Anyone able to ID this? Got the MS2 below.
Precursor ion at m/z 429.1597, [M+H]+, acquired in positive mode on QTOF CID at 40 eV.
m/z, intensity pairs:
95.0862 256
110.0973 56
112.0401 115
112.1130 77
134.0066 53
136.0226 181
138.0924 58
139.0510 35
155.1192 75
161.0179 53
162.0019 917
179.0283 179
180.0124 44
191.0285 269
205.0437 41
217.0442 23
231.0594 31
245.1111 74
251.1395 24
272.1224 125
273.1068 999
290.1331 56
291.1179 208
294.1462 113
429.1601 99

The [M+H]+ assignment implies a neutral mass of 429.1597 - 1.0073 = 428.1524 Da.
Elemental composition C21H24N4O4S (+1.4 ppm, RDBE 12), picked from 202 formulas within 10 ppm.
Formulas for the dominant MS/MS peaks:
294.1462 C14H20N3O4+, loss of C7H5NS
273.1068 C15H17N2OS+, loss of C6H8N2O3
272.1224 C15H18N3S+, loss of C6H7NO4
191.0285 C9H7N2OS+, loss of C12H18N2O3
179.0283 C8H7N2OS+, loss of C13H18N2O3
162.0019 C8H4NOS+, loss of C13H21N3O3
136.0226 C7H6NS+, loss of C14H19N3O4
112.0401 C5H6NO2+, loss of C16H19N3O2S
95.0862 C7H11+, loss of C14H14N4O4S
Bond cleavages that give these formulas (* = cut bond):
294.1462 *C(=O)N1CCCCCC(NC(=O)CN2C(=O)CCC2=O)C1
273.1068 *C1CCCCCN(C(=O)c2nc3ccccc3s2)C1
179.0283 *N(*)C(=O)c1nc2ccccc2s1
162.0019 *C(=O)c1nc2ccccc2s1
Note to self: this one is O=C(CN1C(=O)CCC1=O)NC1CCCCCN(C(=O)c2nc3ccccc3s2)C1, C21H24N4O4S.
